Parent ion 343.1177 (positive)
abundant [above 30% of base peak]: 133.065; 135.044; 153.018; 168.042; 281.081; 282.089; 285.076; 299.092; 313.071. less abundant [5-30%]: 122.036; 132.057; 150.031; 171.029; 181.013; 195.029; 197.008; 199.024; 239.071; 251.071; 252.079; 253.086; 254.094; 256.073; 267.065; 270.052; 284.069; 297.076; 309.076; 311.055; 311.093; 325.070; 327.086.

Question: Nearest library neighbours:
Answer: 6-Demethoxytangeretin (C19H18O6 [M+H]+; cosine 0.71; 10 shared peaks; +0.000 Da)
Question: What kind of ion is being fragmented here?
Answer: [M+H]+
Question: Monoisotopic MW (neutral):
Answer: 342.1103
Question: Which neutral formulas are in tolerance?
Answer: C19H18O6 (+0.2 ppm), C14H25Cl2FN2S (+1.4 ppm), C11H16FN8O2P (-4.0 ppm); 42 CHNOPSFCl formulas within 5 ppm
Question: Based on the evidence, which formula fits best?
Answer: C19H18O6
Question: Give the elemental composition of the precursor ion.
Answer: C19H19O6+
Question: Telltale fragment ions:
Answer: 153.018 = flavonoid A-ring RDA ion (1,3A+)
Question: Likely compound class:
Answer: O-methylated flavonoids
Question: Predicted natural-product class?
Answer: Shikimates and Phenylpropanoids / Flavonoids / Flavones
Question: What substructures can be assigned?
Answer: methoxy, benzene ring
Question: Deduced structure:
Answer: c1(-c2ccc(OC)cc2)cc(=O)c2c(OC)c(OC)c(OC)cc2o1
Question: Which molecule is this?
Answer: Scutellarein tetramethyl ether
Question: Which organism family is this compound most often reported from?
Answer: Lamiaceae
Question: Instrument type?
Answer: Orbitrap ID-X
Question: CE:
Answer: 60% (normalized)
